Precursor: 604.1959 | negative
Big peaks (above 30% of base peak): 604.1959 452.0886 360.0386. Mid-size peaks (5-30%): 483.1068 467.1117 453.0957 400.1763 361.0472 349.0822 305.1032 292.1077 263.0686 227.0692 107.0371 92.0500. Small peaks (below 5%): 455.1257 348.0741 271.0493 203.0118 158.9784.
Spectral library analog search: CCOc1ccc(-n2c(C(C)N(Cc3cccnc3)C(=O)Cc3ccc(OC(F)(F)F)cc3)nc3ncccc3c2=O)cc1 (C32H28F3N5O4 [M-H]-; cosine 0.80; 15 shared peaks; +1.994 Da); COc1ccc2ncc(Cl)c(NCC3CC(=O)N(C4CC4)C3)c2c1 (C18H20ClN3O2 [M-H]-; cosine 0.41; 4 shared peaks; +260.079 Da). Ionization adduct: [M-H]-. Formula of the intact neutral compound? C32H27F4N5O3. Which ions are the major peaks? 271.0493 C15H6F3N2-, 92.0500 C6H6N-. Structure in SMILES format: CCOc1ccc(-n2c(C(C)N(Cc3cccnc3)C(=O)Cc3ccc(F)c(C(F)(F)F)c3)nc3ncccc3c2=O)cc1. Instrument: Orbitrap ID-X. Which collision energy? NCE 20/45/60 merged.
